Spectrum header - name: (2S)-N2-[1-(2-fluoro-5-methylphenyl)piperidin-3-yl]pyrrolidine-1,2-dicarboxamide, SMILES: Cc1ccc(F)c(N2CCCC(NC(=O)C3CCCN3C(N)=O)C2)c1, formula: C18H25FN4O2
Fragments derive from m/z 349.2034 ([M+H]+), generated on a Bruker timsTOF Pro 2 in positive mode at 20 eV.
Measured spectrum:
strong (>30%): 192.1188 [C12H15FN+] 306.1979 [C17H25FN3O+] 349.2039 [C18H26FN4O2+]
medium (5-30%): 209.1451 [C12H18FN2+] 332.1775 [C18H23FN3O2+]
weak (<5%): 70.0656 [C4H8N+] 113.0710 [C5H9N2O+] 141.0655 [C6H9N2O2+] 219.1291 [C13H16FN2+] 237.1403 [C13H18FN2O+]
Ion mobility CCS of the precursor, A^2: 181.8
